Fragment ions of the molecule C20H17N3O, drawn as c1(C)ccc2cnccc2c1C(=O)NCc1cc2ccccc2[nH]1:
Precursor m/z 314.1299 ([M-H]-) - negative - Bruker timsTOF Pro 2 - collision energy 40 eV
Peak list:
dominant (>30%): 116.0513 [C8H6N-], 142.0659 [C10H8N-]
intermediate (5-30%): 185.0722 [C11H9N2O-]
minor (<5%): 143.0636 [C9H7N2-], 146.0628, 158.0593
